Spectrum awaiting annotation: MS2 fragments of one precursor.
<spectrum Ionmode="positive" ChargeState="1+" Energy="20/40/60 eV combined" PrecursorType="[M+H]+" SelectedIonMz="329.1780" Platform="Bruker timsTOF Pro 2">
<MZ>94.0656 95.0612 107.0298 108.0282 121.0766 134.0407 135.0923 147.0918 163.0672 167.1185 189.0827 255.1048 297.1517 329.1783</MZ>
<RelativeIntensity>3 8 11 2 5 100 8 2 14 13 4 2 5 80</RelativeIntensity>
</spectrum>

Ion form [M+H]+; neutral M computed as 329.1780 - 1.0073 = 328.1707.
40 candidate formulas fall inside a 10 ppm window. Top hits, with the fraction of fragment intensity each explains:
C15H22F2N4O2 -1.1 ppm, 95%
C18H21FN4O +2.4 ppm, 99%
C13H24N6O2S +7.9 ppm, 93%
C15H25FN4OS -7.9 ppm, 93%
The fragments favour C18H21FN4O (+2.4 ppm; RDBE 10).
Given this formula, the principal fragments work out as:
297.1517 C17H18FN4+, loss of methanol (CH4O)
167.1185 C9H15N2O+, loss of C9H7FN2
163.0672 C9H8FN2+, loss of C9H14N2O
134.0407 C8H5FN+, loss of C10H17N3O
107.0298 C7H4F+, loss of C11H18N4O
Answer: C18H21FN4O, COCC1CN(Cc2ccc(F)cc2C#N)CC1c1cnn(C)c1
